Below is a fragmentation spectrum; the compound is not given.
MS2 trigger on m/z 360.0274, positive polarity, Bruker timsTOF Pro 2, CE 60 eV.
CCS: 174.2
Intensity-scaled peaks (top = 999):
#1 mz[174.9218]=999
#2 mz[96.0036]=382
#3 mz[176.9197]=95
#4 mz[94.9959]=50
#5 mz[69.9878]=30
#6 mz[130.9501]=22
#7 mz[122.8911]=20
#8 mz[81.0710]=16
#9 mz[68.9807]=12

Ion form [M+H]+; neutral M computed as 360.0274 - 1.0073 = 359.0201.
Elemental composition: C14H18BrNO3S, +2.9 ppm, RDBE 6.
Explaining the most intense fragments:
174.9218 C5H4BrS+, loss of C9H15NO3
96.0036 C5H4S+, loss of C9H15BrNO3
94.9959 C5H3S+, loss of C9H16BrNO3
Structure: C(=O)(O)C1CCCC(C(=O)N(C)Cc2csc(Br)c2)C1 (C14H18BrNO3S).
